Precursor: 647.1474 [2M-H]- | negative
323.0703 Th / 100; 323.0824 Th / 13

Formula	C14H16N2O5S
Instrument	Bruker timsTOF Pro 2
Collision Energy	20 eV
Ccs	234.6
